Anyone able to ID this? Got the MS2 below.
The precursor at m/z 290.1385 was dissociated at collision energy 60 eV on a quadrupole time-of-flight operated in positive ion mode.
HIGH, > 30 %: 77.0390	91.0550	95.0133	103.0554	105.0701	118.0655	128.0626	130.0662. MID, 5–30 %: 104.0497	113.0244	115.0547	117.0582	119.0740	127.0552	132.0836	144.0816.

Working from [M+H]+: M = 290.1385 - 1.0073 = 289.1312 Da.
Formula: C16H19NO4, -0.6 ppm, RDBE 8 (one of 22 candidates at 10 ppm).
Subformula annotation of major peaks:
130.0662 C9H8N+, loss of C7H12O4
128.0626 C10H8+, loss of C6H12NO4
118.0655 C8H8N+, loss of C8H12O4
105.0701 C8H9+, loss of C8H11NO4
103.0554 C8H7+, loss of C8H13NO4
95.0133 C5H3O2+, loss of C11H17NO2
91.0550 C7H7+, loss of C9H13NO4; benzyl/tropylium
Portions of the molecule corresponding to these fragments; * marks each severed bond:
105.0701 *CC(*)c1ccccc1
103.0554 *CC(*)c1ccccc1
95.0133 *C(=O)C1(C(*)=O)CC1
91.0550 *C(*)c1ccccc1
Best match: CC1CN(C(=O)C2(C(=O)O)CC2)CC(c2ccccc2)O1 [C16H19NO4]
